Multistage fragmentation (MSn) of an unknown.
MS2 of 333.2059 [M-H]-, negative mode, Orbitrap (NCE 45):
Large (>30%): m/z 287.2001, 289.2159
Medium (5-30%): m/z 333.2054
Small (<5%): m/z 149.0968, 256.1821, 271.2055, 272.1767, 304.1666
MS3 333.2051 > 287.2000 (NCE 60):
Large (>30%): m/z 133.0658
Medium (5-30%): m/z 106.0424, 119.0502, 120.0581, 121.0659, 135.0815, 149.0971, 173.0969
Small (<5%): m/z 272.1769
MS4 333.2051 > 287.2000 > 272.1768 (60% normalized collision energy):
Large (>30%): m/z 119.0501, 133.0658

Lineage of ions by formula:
C20H29O4- -(CH2O2)-> C19H27O2- -(CH3)-> C18H24O2-
1. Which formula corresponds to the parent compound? C20H30O4
2. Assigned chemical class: Naphthofurans
3. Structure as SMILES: CC1C2=CC(=O)OC2(O)CC2C1CCC1C(C)(C)CCC(O)C21C
4. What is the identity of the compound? 1,10a-dihydroxy-4,4,7,11b-tetramethyl-1,2,3,4a,5,6,6a,7,11,11a-decahydronaphtho[2,1-f][1]benzofuran-9-one
